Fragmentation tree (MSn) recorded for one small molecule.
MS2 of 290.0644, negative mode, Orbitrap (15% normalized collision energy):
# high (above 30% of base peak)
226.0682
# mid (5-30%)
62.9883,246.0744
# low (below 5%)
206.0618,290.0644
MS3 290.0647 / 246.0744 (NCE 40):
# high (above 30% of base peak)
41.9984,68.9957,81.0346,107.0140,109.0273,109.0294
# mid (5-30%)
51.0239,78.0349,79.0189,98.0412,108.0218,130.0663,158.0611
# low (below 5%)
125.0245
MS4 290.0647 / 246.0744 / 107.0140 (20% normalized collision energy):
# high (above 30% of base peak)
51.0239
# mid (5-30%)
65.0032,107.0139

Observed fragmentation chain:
C12H11F3NO4-, minus CO2 gives C11H11F3NO2-, minus C5H8F3N gives C6H3O2-
What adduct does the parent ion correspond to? [M-H]-
Identify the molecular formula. C12H12F3NO4
Output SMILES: Cc1ccc(C(=O)N2CCC(C(=O)O)(C(F)(F)F)C2)o1
Q: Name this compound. 1-(5-methylfuran-2-carbonyl)-3-(trifluoromethyl)pyrrolidine-3-carboxylic acid
